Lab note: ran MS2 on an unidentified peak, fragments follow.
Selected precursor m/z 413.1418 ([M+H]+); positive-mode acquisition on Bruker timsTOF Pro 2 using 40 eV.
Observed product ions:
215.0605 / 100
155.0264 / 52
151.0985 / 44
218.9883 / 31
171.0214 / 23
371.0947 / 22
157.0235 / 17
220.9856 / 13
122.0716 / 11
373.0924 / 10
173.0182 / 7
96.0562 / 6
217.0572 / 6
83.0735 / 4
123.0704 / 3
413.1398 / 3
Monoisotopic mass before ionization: 412.1336. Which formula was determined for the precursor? C18H26ClN4O3S+. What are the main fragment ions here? 371.0947 C15H20ClN4O3S+, 218.9883 C8H8ClO3S+, 155.0264 C8H8ClO+, 151.0985 C7H11N4+, 122.0716 C6H8N3+. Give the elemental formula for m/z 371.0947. C15H20ClN4O3S+. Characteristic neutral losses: C3H6 (propene) to 371.0947. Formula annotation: C18H25ClN4O3S. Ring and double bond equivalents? 8. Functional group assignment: methoxy; sulfonamide; benzene ring; piperidine; aryl chloride. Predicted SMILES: COc1cc(C)c(S(=O)(=O)N2CCCC(c3nncn3C(C)C)C2)cc1Cl. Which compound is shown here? 1-(5-chloro-4-methoxy-2-methylbenzenesulfonyl)-3-[4-(propan-2-yl)-4H-1,2,4-triazol-3-yl]piperidine.
